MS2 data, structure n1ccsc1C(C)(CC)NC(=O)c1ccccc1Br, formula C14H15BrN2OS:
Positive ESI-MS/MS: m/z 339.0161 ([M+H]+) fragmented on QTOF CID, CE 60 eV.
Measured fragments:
75.0237:3[C6H3+] 76.0329:6 82.0656:2[C5H8N+] 86.0067:6[C3H4NS+] 98.0070:96 99.0145:56 100.0230:8 112.0225:23[C5H6NS+] 113.0411:2 124.0229:23[C6H6NS+] 125.0305:81[C6H7NS+] 140.0535:100[C7H10NS+] 154.9499:95[C6H4Br+] 182.9454:26[C7H4BrO+] 182.9565:5
CCS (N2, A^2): 163.5
